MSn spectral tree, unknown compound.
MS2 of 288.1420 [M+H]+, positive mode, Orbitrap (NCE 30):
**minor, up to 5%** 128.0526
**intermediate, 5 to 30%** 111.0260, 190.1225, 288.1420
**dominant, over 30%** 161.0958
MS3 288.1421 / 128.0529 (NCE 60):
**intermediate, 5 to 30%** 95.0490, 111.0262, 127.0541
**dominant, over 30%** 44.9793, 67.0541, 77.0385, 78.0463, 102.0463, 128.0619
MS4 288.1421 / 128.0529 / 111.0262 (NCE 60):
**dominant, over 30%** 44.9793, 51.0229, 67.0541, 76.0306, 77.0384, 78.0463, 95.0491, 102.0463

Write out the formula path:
C17H22NOS+, minus C11H12O gives C6H10NS+, minus H3N gives C6H7S+
{"formula": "C17H21NOS", "class": "Benzenoids > Tetralins", "smiles": "s1cccc1CCNC1CCc2c(cccc2OC)C1"}
